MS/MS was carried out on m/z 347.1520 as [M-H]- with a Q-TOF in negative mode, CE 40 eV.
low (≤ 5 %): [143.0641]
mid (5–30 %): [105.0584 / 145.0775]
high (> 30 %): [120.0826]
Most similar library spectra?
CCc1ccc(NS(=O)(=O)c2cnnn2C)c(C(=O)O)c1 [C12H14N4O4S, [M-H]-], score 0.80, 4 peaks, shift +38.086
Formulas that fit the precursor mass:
C14H26Cl2N6 (-0.9 ppm), C20H20N4O2 (+1.9 ppm), C11H27F2N4O2PS (+9.3 ppm); 63 CHNOPSFCl formulas within 10 ppm
Which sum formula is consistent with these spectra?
C20H20N4O2
Fragment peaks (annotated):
145.0775 C9H9N2-; 120.0826 C8H10N-; 105.0584 C7H7N-
What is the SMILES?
CCc1cccc(NC(=O)C(=O)NCc2cccc(-n3cccn3)c2)c1
